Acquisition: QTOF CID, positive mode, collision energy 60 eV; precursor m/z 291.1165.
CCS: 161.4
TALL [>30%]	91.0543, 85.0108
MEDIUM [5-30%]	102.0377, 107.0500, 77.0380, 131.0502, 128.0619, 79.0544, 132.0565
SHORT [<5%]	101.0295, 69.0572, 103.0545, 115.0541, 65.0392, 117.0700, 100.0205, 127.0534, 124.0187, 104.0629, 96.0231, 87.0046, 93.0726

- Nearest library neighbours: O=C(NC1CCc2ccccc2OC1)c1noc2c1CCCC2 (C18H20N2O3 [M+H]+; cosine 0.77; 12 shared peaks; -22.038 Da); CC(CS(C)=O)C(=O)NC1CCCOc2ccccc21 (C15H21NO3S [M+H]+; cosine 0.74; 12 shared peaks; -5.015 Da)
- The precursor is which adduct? [M+H-H2O]+
- So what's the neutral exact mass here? 308.1195
- Provide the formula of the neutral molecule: C15H20N2O3S
- Determine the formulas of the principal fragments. 131.0502 C9H7O+, 128.0619 C10H8+, 107.0500 C7H7O+, 102.0377 C4H8NS+, 91.0543 C7H7+, 85.0108 C4H5S+, 79.0544 C6H7+, 77.0380 C6H5+
- Any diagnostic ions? 91.0543 = benzyl/tropylium; 77.0380 = phenyl
- Annotation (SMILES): C=CCOc1ccccc1CNC(=O)NC1CCS(=O)C1
- Record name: 3-(1-oxo-1lambda4-thiolan-3-yl)-1-{[2-(prop-2-en-1-yloxy)phenyl]methyl}urea
